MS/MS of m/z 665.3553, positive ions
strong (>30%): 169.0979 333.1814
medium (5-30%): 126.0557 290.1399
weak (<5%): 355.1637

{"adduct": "[2M+H]+", "formula": "C18H24N2O4", "fragments": "333.1814 C18H25N2O4+, 290.1399 C16H20NO4+, 169.0979 C8H13N2O2+, 126.0557 C6H8NO2+", "groups": "amide; lactam; benzene ring", "smiles": "CN1CC(C(=O)NCCOc2cccc3c2OC(C)(C)C3)CC1=O", "name": "N-{2-[(2,2-dimethyl-2,3-dihydro-1-benzofuran-7-yl)oxy]ethyl}-1-methyl-5-oxopyrrolidine-3-carboxamide", "instrument": "Bruker timsTOF Pro 2", "collision_energy": "40 eV", "ccs": "250.6"}
